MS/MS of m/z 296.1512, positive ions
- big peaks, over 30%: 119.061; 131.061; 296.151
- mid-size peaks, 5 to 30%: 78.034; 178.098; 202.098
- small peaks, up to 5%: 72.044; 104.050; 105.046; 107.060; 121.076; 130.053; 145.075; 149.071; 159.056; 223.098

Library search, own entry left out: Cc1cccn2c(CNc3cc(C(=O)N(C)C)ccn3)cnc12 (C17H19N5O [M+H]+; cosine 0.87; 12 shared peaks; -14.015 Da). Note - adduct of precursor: [M+H]+. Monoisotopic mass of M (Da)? 295.1433. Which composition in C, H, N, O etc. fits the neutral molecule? C16H17N5O. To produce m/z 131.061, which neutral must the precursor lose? C8H11N3O. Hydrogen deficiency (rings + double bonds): 11. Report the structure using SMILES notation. CN(C)C(=O)c1ccnc(NCc2cnc3ccccn23)c1. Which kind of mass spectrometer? Bruker timsTOF Pro 2. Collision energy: 20/40/60 eV combined. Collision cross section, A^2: 175.4.
